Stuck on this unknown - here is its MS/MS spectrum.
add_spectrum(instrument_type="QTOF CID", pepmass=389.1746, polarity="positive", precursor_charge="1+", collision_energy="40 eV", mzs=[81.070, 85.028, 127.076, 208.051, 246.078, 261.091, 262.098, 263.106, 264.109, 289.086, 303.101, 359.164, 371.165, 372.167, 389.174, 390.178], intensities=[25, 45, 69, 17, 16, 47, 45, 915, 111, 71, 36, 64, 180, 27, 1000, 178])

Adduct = [M+H]+
Precursor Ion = C20H26ClN4O2+
Fragments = 371.165 C20H24ClN4O+, 359.164 C19H24ClN4O+, 289.086 C14H14ClN4O+, 263.106 C13H16ClN4+, 127.076 C7H11O2+
Formula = C20H25ClN4O2
Groups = amide, benzene ring, aryl chloride
Smiles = O=C(CCC1CCCO1)Nc1ccc(Cl)c(-c2nnc3n2CCCCC3)c1
